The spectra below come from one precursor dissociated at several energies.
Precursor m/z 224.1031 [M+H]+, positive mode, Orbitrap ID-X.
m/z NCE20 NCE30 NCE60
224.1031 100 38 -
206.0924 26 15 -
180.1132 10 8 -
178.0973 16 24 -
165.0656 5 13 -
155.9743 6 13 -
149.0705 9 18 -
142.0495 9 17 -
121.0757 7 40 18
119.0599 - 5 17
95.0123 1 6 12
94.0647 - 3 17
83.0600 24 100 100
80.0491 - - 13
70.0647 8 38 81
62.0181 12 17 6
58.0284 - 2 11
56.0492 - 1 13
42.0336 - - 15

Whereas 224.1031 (C10H14N3O3+) is the most intense fragment under gentle conditions, 83.0600 (C4H7N2+) prevails under harsh ones.
fragments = 206.0924 C10H12N3O2+; 180.1132 C9H14N3O+; 178.0973 C9H12N3O+; 165.0656 C8H9N2O2+; 149.0705 C8H9N2O+; 142.0495 C6H8NO3+; 121.0757 C7H9N2+; 119.0599 C7H7N2+
formula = C10H13N3O3
smiles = CN1C(=O)CC(C(=O)O)C1c1ccnn1C
